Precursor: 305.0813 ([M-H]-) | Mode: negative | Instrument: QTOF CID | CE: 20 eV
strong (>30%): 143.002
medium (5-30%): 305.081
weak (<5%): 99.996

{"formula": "C14H15ClN4O2", "fragments": "143.002 C5H4ClN2O-", "rdbe": "9", "smiles": "c1ccc(CNC(=O)CCNC(=O)c2cc(Cl)c[nH]2)nc1"}
